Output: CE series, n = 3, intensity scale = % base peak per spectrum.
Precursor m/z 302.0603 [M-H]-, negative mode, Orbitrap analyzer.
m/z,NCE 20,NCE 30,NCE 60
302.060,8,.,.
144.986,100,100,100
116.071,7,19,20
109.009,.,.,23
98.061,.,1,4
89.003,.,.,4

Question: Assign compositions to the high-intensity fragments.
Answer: 144.986 C6H3ClFO-; 116.071 C5H10NO2-; 109.009 C6H2FO-
Question: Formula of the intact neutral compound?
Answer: C13H15ClFNO4
Question: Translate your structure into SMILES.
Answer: CN(CCCC(=O)O)C(=O)COc1ccc(F)cc1Cl
